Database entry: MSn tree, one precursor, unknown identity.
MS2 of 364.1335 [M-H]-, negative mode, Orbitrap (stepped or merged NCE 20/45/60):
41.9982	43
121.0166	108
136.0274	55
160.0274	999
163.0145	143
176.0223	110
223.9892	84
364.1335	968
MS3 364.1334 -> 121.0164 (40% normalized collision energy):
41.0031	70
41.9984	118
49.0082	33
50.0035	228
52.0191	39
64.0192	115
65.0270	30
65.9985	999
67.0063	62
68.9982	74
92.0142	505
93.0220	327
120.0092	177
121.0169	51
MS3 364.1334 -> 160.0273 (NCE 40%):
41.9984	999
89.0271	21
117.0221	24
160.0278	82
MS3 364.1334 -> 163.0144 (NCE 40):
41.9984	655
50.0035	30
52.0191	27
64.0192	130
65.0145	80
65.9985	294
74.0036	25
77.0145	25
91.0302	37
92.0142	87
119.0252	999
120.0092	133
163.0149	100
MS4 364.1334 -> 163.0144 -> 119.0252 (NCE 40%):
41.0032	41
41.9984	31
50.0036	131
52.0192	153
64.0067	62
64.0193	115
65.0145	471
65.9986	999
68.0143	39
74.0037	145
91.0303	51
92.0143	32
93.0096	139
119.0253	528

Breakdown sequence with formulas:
C17H22N3O4S- -(C9H18NO2S)-> C8H4N2O2-
Formula	C17H23N3O4S
Smiles	CC(C1CCCCC1)N(C)S(=O)(=O)c1ccc2[nH]c(=O)[nH]c(=O)c2c1
